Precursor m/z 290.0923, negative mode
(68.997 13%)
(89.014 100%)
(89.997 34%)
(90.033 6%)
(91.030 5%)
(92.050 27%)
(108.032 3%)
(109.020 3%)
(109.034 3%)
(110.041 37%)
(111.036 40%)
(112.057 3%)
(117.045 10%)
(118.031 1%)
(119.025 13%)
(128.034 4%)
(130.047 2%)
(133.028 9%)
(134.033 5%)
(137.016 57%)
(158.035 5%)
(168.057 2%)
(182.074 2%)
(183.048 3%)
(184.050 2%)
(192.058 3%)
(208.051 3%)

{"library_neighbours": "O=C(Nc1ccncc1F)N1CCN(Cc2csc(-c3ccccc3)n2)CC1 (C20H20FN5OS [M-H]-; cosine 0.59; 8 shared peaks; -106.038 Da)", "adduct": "[M-H]-", "neutral_mass": "291.0995", "formula": "C12H13F4N3O", "fragments": "137.016 C6H2FN2O-; 111.036 C5H4FN2-; 110.041 C6H5FN-; 92.050 C6H6N-; 89.014 C5HN2-", "rdbe": "6", "groups": "urea; pyridine; piperidine; trifluoromethyl; aryl fluoride", "smiles": "O=C(Nc1ccncc1F)N1CCC(C(F)(F)F)CC1", "instrument": "Bruker timsTOF Pro 2", "collision_energy": "60 eV", "ccs": "160.4"}
